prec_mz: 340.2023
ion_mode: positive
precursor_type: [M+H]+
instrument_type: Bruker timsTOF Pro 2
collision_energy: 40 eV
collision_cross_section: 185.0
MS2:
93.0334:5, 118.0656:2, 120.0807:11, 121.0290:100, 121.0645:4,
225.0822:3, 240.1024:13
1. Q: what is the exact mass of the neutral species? 339.1947
2. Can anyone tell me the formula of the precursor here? C20H26N3O2+
3. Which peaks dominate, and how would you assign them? 240.1024 C15H14NO2+, 121.0290 C7H5O2+, 120.0807 C8H10N+, 93.0334 C6H5O+
4. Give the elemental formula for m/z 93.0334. C6H5O+
5. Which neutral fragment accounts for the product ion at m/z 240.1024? C5H12N2
6. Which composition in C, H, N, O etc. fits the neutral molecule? C20H25N3O2
7. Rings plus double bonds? 10
8. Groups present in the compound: amide, phenol, tertiary amine, benzene ring, piperazine
9. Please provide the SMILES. CN1CCN(CCc2ccc(NC(=O)c3cccc(O)c3)cc2)CC1
